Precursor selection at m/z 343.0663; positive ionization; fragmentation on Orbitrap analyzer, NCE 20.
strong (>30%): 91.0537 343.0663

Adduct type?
[M+H]+
Neutral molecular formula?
C18H15ClN2OS
Can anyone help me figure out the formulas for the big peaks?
91.0537 C7H7+
Interpret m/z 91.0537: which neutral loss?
C11H9ClN2OS
SMILES:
O=c1cnn(Cc2ccccc2)c(Cl)c1SCc1ccccc1
